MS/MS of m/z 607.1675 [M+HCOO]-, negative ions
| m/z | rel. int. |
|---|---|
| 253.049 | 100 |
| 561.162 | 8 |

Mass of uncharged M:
562.1686
Formula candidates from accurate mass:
C18H24F2N10O9 (-0.5 ppm), C27H30O13 (+1.2 ppm), C17H28F2N6O13 (+1.9 ppm); 346 CHNOPSFCl formulas within 5 ppm
Molecular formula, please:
C27H30O13
Interpreted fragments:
561.162 C27H29O13-
Structure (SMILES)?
CC1OC(OC2C(Oc3cc(O)c4c(=O)cc(-c5ccccc5)oc4c3)OC(CO)C(O)C2O)C(O)C(O)C1O
Instrument:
Orbitrap ID-X
Collision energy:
merged NCE 15/20/60
